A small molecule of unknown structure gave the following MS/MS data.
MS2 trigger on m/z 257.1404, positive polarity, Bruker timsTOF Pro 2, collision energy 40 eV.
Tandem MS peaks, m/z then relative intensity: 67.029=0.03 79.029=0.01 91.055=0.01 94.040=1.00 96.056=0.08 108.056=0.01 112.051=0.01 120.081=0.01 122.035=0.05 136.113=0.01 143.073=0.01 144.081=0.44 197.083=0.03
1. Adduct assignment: [M+H]+
2. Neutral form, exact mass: 256.1324
3. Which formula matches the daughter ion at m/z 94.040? C4H4N3+
4. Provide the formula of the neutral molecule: C14H16N4O
5. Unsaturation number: 9
6. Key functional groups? amide; aniline nitrogen; benzene ring
7. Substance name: 3-amino-N-[2-(propan-2-yl)phenyl]pyrazine-2-carboxamide
8. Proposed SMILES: CC(C)c1ccccc1NC(=O)c1nccnc1N
